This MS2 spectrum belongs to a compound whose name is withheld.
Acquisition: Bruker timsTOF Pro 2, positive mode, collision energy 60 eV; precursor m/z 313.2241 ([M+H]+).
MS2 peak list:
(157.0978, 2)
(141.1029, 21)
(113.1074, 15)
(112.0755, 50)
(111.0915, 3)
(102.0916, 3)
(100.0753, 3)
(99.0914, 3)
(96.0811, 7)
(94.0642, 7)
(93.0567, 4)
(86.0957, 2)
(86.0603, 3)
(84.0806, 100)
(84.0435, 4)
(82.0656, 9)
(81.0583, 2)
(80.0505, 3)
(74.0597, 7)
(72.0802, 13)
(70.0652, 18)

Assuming [M+H]+, subtracting the adduct gives 313.2241 - 1.0073 = 312.2168 Da for the neutral.
Elemental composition C15H28N4O3 (+2.2 ppm, RDBE 4), picked from 9 formulas within 10 ppm.
Annotated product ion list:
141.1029 C7H13N2O+, loss of C8H16N2O2
113.1074 C6H13N2+, loss of C9H16N2O3
112.0755 C6H10NO+, loss of C9H19N3O2
84.0806 C5H10N+, loss of C10H19N3O3
70.0652 C4H8N+, loss of C11H21N3O3
Explained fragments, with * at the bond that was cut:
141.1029 *N1CCOC(CN(C)C)C1
112.0755 *C1CCCCNC1=O
84.0806 *CC(*)CN(C)C
Formula C15H28N4O3 - structure C1CN(CC(=O)NC2CCCCNC2=O)CC(CN(C)C)O1.
Can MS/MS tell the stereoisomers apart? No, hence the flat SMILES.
